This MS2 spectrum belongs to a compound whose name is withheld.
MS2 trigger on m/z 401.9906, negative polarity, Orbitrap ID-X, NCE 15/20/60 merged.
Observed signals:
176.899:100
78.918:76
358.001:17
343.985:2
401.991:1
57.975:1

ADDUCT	[M-H]-
NEUTRAL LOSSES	CO2 (carbon dioxide) to 358.001
FORMULA	C17H14BrN3O2S
SMILES	O=C(O)CSc1nnc(Br)n1-c1ccc(C2CC2)c2ccccc12
NAME	Lesinurad
